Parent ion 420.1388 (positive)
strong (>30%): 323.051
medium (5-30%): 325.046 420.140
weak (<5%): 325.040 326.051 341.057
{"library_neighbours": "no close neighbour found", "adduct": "[M+Na]+", "formula": "C18H27N3O3S2", "smiles": "CC12CC(CN1C(=O)NCCc1ccc(S(=O)(=O)N3CCCCC3)s1)C2", "name": "1-methyl-N-{2-[5-(piperidine-1-sulfonyl)thiophen-2-yl]ethyl}-2-azabicyclo[2.1.1]hexane-2-carboxamide", "instrument": "Bruker timsTOF Pro 2", "collision_energy": "40 eV", "ccs": "195.8"}
